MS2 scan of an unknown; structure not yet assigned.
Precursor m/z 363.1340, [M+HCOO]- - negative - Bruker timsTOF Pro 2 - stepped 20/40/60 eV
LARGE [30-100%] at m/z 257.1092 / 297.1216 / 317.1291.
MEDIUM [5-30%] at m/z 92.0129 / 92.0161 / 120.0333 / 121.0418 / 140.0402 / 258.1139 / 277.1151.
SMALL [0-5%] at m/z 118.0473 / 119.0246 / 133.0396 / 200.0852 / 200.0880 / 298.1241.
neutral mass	318.1355
formula	C15H18F4N2O
rdbe	6
groups	amide, secondary amine, benzene ring, pyrrolidine, trifluoromethyl, aryl fluoride
smiles	C(Cc1ccc(F)cc1C)NC(=O)C1CNCC1C(F)(F)F
name	(3S,4S)-N-[2-(4-fluoro-2-methylphenyl)ethyl]-4-(trifluoromethyl)pyrrolidine-3-carboxamide
